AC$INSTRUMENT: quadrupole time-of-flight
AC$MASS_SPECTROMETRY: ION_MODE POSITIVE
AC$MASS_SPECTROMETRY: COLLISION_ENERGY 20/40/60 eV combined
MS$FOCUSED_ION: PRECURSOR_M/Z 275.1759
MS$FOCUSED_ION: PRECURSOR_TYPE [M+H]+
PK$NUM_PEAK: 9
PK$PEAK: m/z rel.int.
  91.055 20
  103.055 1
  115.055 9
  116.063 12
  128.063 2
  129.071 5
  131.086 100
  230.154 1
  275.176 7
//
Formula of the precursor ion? C16H23N2O2+
Which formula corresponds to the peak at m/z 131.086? C10H11+
Loss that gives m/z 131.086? C6H12N2O2
Key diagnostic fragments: 91.055 = benzyl/tropylium
Best-fit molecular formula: C16H22N2O2
Tentative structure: CC1OCCN(Cc2ccc3c(c2)CCC3)C1C(N)=O
